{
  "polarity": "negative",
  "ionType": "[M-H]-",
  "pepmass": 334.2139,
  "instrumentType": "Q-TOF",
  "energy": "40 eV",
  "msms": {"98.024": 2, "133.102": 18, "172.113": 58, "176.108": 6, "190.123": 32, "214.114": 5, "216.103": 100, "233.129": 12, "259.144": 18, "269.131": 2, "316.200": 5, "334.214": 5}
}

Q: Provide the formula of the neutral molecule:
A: C18H29N3O3
Q: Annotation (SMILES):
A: CN(C)CC(CO)NC(=O)CNC(=O)c1ccc(C(C)(C)C)cc1
